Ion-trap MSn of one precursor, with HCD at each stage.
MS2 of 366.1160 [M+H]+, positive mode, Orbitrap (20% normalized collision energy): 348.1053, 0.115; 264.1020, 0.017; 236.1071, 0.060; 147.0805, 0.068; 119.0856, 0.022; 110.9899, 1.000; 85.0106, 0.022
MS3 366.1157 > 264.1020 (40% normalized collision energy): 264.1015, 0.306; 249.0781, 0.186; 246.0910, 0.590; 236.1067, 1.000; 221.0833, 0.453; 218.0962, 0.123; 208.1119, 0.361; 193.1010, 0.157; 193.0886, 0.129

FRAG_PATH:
C21H20NO3S+ -(C4H6OS)-> C17H14NO2+
Which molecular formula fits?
C21H19NO3S
Translate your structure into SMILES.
c1(C(=O)Nc2cccc(OCC(=O)c3ccc(C)c(C)c3)c2)cccs1
